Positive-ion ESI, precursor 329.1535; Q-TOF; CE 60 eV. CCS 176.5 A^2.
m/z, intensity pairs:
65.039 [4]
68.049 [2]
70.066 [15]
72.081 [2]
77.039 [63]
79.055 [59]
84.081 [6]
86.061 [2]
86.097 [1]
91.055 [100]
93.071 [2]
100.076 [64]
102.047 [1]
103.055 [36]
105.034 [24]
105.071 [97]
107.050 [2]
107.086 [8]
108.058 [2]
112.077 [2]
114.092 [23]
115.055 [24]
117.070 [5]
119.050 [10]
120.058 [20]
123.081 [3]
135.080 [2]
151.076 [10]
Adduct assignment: [M+H]+
Formula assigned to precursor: C15H25N2O4S+
How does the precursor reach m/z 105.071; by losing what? C7H16N2O4S
Identify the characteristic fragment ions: 100.076 = methylene-morpholinium; 77.039 = phenyl
Best-fit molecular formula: C15H24N2O4S
Key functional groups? methoxy, tertiary amine, sulfonamide, benzene ring, morpholine
Canonical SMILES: COc1ccc(S(=O)(=O)NCCN2CCOCC2)c(C)c1C
Name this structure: 4-methoxy-2,3-dimethyl-N-[2-(morpholin-4-yl)ethyl]benzene-1-sulfonamide
